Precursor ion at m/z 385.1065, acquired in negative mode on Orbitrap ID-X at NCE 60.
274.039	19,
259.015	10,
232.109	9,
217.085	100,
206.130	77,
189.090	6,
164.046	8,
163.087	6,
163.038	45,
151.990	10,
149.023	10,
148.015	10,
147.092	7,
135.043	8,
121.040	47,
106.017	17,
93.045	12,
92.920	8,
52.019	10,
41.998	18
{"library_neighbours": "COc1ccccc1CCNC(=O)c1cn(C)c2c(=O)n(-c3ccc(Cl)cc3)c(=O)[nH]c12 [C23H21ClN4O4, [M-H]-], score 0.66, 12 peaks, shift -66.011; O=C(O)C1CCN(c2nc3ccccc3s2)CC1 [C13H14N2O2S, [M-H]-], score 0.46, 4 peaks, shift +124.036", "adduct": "[M-H]-", "formula": "C19H19ClN4O3", "fragments": "274.039 C13H9ClN3O2-, 164.046 C7H6N3O2-, 52.019 C3H2N-, 41.998 CNO-", "diagnostic_ions": "41.998 = cyanate", "groups": "amide, benzene ring, pyrimidine, aryl chloride", "smiles": "Cn1cc(C(=O)NC2CCCC2)c2[nH]c(=O)n(-c3ccc(Cl)cc3)c(=O)c21"}
